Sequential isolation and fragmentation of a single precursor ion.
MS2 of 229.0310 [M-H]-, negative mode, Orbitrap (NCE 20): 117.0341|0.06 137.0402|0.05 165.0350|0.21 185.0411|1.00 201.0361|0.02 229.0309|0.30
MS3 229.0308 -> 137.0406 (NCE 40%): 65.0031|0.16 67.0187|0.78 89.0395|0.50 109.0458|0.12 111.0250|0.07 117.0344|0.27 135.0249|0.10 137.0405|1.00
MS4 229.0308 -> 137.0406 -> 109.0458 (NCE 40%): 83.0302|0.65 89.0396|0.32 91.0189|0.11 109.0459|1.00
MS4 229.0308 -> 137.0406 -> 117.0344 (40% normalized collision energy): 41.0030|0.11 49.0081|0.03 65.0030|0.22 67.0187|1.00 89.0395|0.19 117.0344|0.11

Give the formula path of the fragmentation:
C10H7F2O4- -(C2HFO3)-> C8H6FO- -(CO)-> C7H6F-
C10H7F2O4- -(C2HFO3)-> C8H6FO- -(FH)-> C8H5O-
{"formula": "C10H8F2O4", "smiles": "O=C(O)C1Cc2ccc(OC(F)F)cc2O1"}
